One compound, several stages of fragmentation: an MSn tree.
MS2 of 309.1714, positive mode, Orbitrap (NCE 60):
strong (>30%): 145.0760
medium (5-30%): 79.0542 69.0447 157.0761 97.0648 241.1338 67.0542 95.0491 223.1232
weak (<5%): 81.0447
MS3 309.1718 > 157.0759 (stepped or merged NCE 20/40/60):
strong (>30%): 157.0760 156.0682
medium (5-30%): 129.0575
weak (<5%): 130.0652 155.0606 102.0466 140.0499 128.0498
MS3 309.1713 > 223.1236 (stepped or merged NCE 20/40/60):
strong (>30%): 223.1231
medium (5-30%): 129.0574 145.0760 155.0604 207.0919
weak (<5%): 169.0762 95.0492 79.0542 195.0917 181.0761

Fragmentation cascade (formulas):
C18H21N4O+ -(C8H12N2O)-> C10H9N2+
C18H21N4O+ -(C3H6N2O)-> C15H15N2+
1. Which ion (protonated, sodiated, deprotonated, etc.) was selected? [M+H]+
2. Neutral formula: C18H20N4O
3. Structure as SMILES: C1(Nc2ccnc3ccccc23)CC(Cn2cccn2)CC1O
4. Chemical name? rac-(1R,2R)-4-[(1H-pyrazol-1-yl)methyl]-2-[(quinolin-4-yl)amino]cyclopentan-1-ol
